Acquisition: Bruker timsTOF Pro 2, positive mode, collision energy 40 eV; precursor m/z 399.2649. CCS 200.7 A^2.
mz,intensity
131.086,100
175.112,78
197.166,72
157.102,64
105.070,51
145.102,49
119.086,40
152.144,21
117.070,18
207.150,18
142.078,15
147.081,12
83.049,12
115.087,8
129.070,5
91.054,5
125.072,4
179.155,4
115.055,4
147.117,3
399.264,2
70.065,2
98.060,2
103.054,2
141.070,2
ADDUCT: [M+H]+
NEUTRAL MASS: 398.2569
FORMULA: C24H34N2O3
FRAGMENTS: 197.166 C11H21N2O+, 175.112 C12H15O+, 157.102 C12H13+, 152.144 C10H18N+, 145.102 C11H13+, 131.086 C10H11+, 119.086 C9H11+, 105.070 C8H9+
GROUPS: amide, lactam, benzene ring
SMILES: Cc1ccccc1C1(C(=O)NC2CCCN(C3CCCCC3)C2=O)CCOCC1
NAME: N-(1-cyclohexyl-2-oxopiperidin-3-yl)-4-(2-methylphenyl)oxane-4-carboxamide
